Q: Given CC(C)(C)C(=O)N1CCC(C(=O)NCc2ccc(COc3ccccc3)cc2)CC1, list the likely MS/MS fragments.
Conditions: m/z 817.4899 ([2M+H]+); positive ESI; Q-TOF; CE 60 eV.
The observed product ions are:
s over 30% at m/z 196.132 325.193.
m 5 to 30% at m/z 207.044.
Collision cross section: 263.4
